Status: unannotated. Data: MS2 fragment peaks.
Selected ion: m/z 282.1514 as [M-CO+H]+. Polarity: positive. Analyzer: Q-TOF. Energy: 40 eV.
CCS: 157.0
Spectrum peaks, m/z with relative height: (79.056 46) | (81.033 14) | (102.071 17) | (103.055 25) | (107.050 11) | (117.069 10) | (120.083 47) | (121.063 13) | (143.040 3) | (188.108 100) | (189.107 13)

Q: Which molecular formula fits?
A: C16H23NO3S
Q: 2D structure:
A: C(NC(=O)CC1CCCC1)c1ccc(S(=O)(=O)CC)cc1
Q: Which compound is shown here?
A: 2-cyclopentyl-N-{[4-(ethanesulfonyl)phenyl]methyl}acetamide
